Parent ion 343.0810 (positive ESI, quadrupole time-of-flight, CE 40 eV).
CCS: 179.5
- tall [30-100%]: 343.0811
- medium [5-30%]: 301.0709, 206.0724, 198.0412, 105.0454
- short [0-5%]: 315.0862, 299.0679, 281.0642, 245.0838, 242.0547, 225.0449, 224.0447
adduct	[M+H]+
formula	C17H9F3N4O
smiles	N#Cc1cccc(Oc2cc(C(F)(F)F)nc(-c3cccnc3)n2)c1
